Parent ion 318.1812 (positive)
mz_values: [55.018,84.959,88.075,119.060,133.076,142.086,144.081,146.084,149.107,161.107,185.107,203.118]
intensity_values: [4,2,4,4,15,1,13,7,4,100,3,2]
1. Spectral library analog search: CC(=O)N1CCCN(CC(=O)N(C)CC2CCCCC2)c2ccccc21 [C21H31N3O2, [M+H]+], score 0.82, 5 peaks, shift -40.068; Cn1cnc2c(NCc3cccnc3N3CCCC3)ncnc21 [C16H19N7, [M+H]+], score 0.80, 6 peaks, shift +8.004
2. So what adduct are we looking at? [M+H]+
3. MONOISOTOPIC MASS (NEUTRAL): 317.1739
4. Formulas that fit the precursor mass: C17H23N3O3 (-0.1 ppm), C14H27ClF3NO (+1.9 ppm), C14H24FN3O4 (-3.7 ppm); 13 CHNOPSFCl formulas within 5 ppm
5. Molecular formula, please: C17H23N3O3
6. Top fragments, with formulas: 161.107 C10H13N2+; 146.084 C9H10N2+; 144.081 C10H10N+; 133.076 C8H9N2+; 119.060 C7H7N2+
7. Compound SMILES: N1c2ccccc2N(CCC(=O)N2CCOCC2)C(=O)C1(C)C
8. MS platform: Orbitrap ID-X
9. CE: 60% (normalized)
